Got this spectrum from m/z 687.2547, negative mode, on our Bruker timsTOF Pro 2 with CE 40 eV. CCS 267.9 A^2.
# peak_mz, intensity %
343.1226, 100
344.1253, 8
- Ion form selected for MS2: [2M-H]-
- Which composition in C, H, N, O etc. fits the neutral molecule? C17H20N4O2S
